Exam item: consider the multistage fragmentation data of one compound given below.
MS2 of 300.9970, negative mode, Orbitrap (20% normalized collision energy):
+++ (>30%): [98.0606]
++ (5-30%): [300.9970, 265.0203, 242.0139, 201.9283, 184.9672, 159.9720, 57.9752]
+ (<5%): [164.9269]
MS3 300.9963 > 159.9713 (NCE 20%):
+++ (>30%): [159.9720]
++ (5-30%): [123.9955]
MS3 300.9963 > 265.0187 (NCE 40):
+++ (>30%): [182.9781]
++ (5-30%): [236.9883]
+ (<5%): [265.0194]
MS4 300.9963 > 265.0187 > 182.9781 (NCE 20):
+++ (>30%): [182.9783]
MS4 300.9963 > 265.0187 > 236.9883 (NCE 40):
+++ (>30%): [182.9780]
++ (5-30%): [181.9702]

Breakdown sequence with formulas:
C12H11Cl2N2OS- -(ClH)-> C12H10ClN2OS- -(C5H6O)-> C7H4ClN2S-
C12H11Cl2N2OS- -(ClH)-> C12H10ClN2OS- -(C2H4)-> C10H6ClN2OS-
{"adduct": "[M-H]-", "formula": "C12H12Cl2N2OS", "smiles": "O=C(NC(=S)Nc1ccc(Cl)cc1Cl)C1CCC1", "name": "N-[(2,4-dichlorophenyl)carbamothioyl]cyclobutanecarboxamide"}
